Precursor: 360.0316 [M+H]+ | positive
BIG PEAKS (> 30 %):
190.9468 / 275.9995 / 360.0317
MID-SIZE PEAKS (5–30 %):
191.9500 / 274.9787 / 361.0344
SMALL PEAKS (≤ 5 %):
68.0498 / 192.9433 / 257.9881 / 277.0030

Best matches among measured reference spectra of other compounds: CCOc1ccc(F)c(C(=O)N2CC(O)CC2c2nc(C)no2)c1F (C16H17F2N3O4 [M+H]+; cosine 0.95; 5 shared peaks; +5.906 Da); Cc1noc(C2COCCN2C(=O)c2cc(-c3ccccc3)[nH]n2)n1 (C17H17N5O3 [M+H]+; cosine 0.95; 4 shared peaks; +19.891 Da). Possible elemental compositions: C10H15FNO8PS (+0.9 ppm), C14H12Cl2FN3O3 (+1.0 ppm), C11H14N5O3PS2 (-9.0 ppm); 142 CHNOPSFCl formulas within 10 ppm. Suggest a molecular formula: C14H12Cl2FN3O3. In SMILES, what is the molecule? c1(F)cc(C(=O)N2CC(O)CC2c2nnc(C)o2)c(Cl)cc1Cl. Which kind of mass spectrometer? Bruker timsTOF Pro 2. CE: 20 eV. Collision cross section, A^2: 174.6.
